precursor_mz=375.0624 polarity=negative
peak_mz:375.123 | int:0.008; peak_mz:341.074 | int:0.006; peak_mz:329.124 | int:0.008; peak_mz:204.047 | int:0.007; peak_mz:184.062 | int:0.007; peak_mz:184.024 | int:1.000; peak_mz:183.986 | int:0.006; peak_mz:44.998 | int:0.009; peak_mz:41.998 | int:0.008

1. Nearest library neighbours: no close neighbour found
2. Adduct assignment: [M-H]-
3. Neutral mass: 376.0693
4. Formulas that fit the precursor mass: C18H14F2N2O3S (+0.9 ppm), C16H16F3O5P (+2.5 ppm), C17H13FN2O7 (-2.7 ppm); 91 CHNOPSFCl formulas within 5 ppm
5. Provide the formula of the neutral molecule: C18H14F2N2O3S
6. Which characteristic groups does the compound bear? amide; imide; thioether; benzene ring; aryl fluoride
7. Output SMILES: c1cc(N2C(=O)CC(SCC(=O)Nc3cccc(F)c3)C2=O)ccc1F
8. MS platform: Orbitrap ID-X
9. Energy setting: NCE 15
